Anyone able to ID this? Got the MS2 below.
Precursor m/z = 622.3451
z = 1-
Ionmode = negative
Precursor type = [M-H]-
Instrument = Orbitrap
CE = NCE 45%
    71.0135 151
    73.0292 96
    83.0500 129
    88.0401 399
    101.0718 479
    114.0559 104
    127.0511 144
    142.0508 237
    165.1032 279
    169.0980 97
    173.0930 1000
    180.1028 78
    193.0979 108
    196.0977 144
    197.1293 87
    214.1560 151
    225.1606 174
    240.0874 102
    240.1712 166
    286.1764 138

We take [M-H]-, so the intact neutral weighs 622.3451 + 1.0073 = 623.3524 Da.
A 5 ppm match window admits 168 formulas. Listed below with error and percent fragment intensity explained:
C25H50ClN9O7 +0.3 ppm, 100%
C31H47F6N3O3 +0.3 ppm, 100%
C30H49N5O9 -1.0 ppm, 100%
Rather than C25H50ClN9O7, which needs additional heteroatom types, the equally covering C30H49N5O9 is selected (-1.0 ppm, RDBE 9).
What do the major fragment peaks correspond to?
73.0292 C3H5O2-, loss of C27H43N5O7
71.0135 C3H3O2-, loss of C27H45N5O7
Possible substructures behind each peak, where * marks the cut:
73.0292 *C(C)C(=O)O
71.0135 *C(C)C(=O)O
The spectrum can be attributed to Destruxin D, C30H49N5O9, CCC(C)C1NC(=O)C2CCCN2C(=O)C(CC(C)C(=O)O)OC(=O)CCNC(=O)C(C)N(C)C(=O)C(C(C)C)N(C)C1=O.
